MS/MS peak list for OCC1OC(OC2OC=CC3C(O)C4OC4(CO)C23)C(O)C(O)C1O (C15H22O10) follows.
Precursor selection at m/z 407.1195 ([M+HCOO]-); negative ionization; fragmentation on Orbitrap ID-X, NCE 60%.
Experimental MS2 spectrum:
# mz	Abund
44.9977	100
85.0290	23
97.0289	18
